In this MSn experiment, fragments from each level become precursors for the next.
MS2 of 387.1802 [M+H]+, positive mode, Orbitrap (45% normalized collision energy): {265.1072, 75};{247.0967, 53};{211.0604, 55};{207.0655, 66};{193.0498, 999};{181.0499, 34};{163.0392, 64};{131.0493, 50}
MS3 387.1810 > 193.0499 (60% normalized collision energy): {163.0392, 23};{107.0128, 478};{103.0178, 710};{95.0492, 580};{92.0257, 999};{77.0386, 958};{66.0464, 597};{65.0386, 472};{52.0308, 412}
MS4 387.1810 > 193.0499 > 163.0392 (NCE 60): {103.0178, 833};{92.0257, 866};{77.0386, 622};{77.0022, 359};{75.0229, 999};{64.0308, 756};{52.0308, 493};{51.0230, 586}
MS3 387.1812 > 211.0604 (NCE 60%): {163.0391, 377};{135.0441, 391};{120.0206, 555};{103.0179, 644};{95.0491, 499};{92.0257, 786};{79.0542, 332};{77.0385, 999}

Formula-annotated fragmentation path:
C22H27O6+ -(C12H18O2)-> C10H9O4+ -(CH2O)-> C9H7O3+
Formula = C22H26O6
Smiles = COc1cc(OC)c2c(c1CC(O)C(C)(C)O)OC(c1ccccc1)CC2=O
Name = 8-(2,3-dihydroxy-3-methylbutyl)-5,7-dimethoxy-2-phenyl-2,3-dihydrochromen-4-one
